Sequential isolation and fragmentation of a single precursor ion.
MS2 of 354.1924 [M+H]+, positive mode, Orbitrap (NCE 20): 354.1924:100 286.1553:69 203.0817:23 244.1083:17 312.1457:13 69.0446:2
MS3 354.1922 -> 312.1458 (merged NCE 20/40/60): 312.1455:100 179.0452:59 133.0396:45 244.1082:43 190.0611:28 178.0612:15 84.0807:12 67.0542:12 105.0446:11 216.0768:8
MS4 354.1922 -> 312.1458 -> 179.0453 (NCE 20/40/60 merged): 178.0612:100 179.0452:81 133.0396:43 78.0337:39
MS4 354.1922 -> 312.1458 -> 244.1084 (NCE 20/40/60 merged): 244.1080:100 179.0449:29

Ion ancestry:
C19H24N5O2+ -(C3H6)-> C16H18N5O2+ -(C3H4N2)-> C13H14N3O2+
Formula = C19H23N5O2
Smiles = Cc1cc(C(=O)N2CCCC(n3ccnc3)C2)c2c(C(C)C)noc2n1
